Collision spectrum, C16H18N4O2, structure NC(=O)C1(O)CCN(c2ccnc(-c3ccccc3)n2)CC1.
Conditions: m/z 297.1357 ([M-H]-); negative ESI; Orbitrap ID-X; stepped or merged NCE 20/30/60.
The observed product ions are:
large: [170.0720 [C10H8N3-] / 297.1361 [C16H17N4O2-]]
medium: [41.9981 [CNO-] / 69.0342 [C4H5O-]]
small: [41.0029 [C2HO-] / 261.1136 [C16H13N4-] / 279.1242 [C16H15N4O-]]
